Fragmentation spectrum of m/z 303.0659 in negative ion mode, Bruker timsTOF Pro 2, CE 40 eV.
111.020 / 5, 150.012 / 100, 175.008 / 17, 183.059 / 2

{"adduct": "[M-H]-", "neutral_mass": "304.0727", "formula": "C14H13ClN4O2", "fragments": "175.008 C9H4ClN2-, 150.012 C8H5ClN-", "smiles": "Cc1noc(C(C)NC(=O)c2[nH]c3ccccc3c2Cl)n1"}
